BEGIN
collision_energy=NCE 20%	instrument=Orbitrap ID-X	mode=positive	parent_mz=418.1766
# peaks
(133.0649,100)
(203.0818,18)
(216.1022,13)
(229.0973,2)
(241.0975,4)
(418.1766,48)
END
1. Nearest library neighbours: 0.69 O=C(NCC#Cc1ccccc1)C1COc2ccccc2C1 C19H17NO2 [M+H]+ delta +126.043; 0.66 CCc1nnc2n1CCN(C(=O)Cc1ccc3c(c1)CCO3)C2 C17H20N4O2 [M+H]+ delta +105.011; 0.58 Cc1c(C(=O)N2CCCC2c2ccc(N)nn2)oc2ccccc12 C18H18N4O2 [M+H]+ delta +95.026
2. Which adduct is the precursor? [M+H]+
3. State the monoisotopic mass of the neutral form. 417.1689
4. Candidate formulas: C24H23N3O4 (+1.1 ppm), C17H33Cl2NO6 (+2.0 ppm), C25H19N7 (-2.1 ppm), C16H33ClNO7P (+2.4 ppm), C19H32ClN3OS2 (+4.3 ppm); 67 CHNOPSFCl formulas within 5 ppm
5. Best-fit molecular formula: C24H23N3O4
6. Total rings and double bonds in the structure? 15
7. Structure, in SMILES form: C1C(n2nc(-c3ccccc3OC)ccc2=O)CN1C(=O)C1OCCc2ccccc21
